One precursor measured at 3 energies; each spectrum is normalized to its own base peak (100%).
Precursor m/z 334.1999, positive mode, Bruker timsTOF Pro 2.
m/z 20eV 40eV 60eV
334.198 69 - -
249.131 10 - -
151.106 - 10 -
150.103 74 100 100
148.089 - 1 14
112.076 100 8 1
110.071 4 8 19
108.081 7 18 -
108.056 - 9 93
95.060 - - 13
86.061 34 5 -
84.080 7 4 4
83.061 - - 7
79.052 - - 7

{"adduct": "[M+H]+", "formula": "C15H23N7O2", "smiles": "CN(CCO)Cc1cn(C2CCCN(c3cnn(C)c3)C2=O)nn1"}
